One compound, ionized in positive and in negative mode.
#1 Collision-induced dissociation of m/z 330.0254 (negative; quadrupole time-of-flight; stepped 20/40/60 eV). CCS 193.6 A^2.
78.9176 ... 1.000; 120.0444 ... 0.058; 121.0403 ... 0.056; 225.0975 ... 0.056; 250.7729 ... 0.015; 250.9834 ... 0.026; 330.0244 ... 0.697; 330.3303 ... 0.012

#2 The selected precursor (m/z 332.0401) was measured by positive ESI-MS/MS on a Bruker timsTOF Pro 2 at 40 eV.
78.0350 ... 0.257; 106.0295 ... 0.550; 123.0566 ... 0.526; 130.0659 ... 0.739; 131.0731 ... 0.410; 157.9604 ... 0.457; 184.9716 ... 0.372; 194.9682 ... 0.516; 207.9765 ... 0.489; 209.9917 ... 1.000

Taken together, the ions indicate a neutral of 331.0327 from 330.0254 as [M-H]-; 331.0328 from 332.0401 as [M+H]+.
Question: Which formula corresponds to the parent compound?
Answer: C15H14BrN3O
Question: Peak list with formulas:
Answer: from the [M+H]+ precursor, 209.9917 C9H9BrN+, 194.9682 C8H6BrN+, 130.0659 C9H8N+, 123.0566 C6H7N2O+, 106.0295 C6H4NO+
Question: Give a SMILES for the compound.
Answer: N(C(=O)c1ccncc1)C(c1cncc(Br)c1)C1CC1
Question: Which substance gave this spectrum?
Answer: N-[(5-bromopyridin-3-yl)(cyclopropyl)methyl]pyridine-4-carboxamide
